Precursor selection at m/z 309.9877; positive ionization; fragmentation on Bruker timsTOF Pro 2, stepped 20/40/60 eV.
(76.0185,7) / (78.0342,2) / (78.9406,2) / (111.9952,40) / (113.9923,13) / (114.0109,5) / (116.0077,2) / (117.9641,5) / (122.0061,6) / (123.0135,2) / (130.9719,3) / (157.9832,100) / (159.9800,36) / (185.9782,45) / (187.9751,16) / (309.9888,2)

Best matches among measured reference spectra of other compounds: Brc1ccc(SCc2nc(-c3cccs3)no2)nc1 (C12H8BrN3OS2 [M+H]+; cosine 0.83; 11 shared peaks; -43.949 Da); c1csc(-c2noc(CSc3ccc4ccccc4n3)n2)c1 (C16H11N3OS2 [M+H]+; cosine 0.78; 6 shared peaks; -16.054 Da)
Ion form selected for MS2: [M+H]+
Q: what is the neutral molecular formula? C12H8ClN3OS2
Label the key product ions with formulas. 157.9832 C6H5ClNS+, 122.0061 C6H4NS+, 114.0109 C5H5ClN+, 111.9952 C5H3ClN+, 76.0185 C5H2N+
Enter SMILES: Clc1cccnc1SCc1nc(-c2cccs2)no1
